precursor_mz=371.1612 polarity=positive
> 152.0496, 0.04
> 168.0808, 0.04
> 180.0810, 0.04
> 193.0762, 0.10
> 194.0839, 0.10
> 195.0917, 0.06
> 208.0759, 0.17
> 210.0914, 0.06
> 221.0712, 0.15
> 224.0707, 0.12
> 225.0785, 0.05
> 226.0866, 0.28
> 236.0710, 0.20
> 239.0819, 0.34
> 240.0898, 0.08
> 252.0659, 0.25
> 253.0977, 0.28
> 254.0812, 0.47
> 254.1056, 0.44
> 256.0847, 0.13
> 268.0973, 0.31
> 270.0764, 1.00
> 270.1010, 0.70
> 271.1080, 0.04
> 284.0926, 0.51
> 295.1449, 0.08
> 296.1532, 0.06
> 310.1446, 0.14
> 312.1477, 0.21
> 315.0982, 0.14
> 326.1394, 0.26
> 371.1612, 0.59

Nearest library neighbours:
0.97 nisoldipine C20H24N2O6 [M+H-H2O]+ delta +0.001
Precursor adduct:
[M+H]+
Calculate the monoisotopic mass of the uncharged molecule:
370.1529
Top-ranked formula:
C20H22N2O5
Peak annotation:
326.1394 C19H20NO4+; 284.0926 C16H14NO4+; 270.1010 C15H14N2O3+; 268.0973 C16H14NO3+; 254.1056 C15H14N2O2+; 254.0812 C15H12NO3+; 253.0977 C15H13N2O2+; 239.0819 C14H11N2O2+
In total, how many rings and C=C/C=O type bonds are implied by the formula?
11
Detected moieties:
ester; methoxy; benzene ring; pyridine
What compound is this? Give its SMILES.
COC(=O)c1c(C)nc(C)c(C(=O)OCC(C)C)c1-c1ccccc1N=O
Identify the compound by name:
Dehydronitrosonisoldipine
Which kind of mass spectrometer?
Orbitrap ID-X
Energy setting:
NCE 20/30/60 merged
